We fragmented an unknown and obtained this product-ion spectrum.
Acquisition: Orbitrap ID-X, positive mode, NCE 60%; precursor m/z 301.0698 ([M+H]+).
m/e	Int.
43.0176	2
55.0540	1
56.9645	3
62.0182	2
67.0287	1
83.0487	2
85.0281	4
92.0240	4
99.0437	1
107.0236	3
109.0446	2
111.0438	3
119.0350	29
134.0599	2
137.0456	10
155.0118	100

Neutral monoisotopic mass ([M+H]+): 301.0698 - 1.0073 = 300.0625 Da
Formula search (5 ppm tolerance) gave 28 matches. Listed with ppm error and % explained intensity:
C11H13ClN4O4 0.0 ppm, 96%
C10H13N4O5P +0.6 ppm, 96%
C9H9FN6O5 +2.3 ppm, 97%
Both C11H13ClN4O4 and C9H9FN6O5 account for the product ions equally. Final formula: C11H13ClN4O4 (0.0 ppm, RDBE 7).
Assign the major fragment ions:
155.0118 C5H4ClN4+, loss of C6H10O4
119.0350 C5H3N4+, loss of C6H11ClO4
85.0281 C4H5O2+, loss of C7H9ClN4O2
Compound: CC1(O)C(O)C(CO)OC1n1cnc2c(Cl)ncnc21; Formula: C11H13ClN4O4
